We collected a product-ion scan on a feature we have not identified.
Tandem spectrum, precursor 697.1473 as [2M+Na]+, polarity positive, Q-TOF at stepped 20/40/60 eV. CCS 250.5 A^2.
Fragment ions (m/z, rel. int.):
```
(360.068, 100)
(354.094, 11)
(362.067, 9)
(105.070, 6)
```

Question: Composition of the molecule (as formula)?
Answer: C16H16FNO4S
Question: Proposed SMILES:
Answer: O=C(c1ccccc1F)N(Cc1ccco1)C1CCS(=O)(=O)C1
Question: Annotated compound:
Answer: N-(1,1-dioxo-1lambda6-thiolan-3-yl)-2-fluoro-N-[(furan-2-yl)methyl]benzamide
